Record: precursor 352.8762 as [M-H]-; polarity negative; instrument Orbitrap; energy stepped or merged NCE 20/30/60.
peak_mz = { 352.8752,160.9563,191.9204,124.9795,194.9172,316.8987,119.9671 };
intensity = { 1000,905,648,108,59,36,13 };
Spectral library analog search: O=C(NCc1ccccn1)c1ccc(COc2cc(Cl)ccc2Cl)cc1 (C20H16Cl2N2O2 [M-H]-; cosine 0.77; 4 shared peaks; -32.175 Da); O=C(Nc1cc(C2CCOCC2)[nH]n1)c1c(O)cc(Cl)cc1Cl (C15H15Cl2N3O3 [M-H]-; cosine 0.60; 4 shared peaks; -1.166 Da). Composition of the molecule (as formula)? C12H6Cl4O2S. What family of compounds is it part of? Organosulfur compounds > Thioethers > Aryl thioethers. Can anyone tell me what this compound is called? bithionol. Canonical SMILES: Oc1c(Cl)cc(Cl)cc1Sc1cc(Cl)cc(Cl)c1O.
